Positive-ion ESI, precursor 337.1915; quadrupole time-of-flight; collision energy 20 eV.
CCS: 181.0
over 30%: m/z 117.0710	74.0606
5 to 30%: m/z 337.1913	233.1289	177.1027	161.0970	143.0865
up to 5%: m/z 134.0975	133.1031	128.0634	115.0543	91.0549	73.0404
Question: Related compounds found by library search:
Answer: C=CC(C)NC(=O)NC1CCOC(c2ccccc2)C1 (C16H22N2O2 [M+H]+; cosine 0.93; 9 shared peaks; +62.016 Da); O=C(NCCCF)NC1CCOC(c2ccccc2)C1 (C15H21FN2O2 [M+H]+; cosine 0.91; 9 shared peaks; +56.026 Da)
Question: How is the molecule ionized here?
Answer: [M+H]+
Question: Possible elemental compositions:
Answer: C21H24N2O2 (+1.3 ppm), C13H25F5N2O2 (+1.8 ppm), C13H29ClN6S (-6.2 ppm); 32 CHNOPSFCl formulas within 10 ppm
Question: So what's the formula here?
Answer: C21H24N2O2
Question: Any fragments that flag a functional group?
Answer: 91.0549 = benzyl/tropylium
Question: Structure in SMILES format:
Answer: O=C(NCC1Cc2ccccc21)NC1CCOC(c2ccccc2)C1
